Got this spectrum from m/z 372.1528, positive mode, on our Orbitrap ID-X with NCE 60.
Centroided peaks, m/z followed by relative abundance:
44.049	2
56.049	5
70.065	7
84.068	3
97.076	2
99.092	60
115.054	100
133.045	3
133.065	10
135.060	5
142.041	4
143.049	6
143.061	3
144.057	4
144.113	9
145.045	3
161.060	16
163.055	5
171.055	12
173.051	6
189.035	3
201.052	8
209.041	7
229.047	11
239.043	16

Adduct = [M+H]+
Neutral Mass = 371.1457
Precursor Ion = C17H21F3N3O3+
Fragments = 229.047 C11H8F3O2+; 209.041 C11H7F2O2+; 201.052 C10H8F3O+; 161.060 C10H9O2+; 144.113 C6H14N3O+; 133.065 C9H9O+; 115.054 C9H7+; 99.092 C5H11N2+
Formula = C17H20F3N3O3
Rdbe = 8
Groups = amide; tertiary amine; benzene ring; piperazine; trifluoromethyl
Smiles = FC(F)(F)Oc1ccc(C2CC2C(=O)N2CCN(CC(N)=O)CC2)cc1
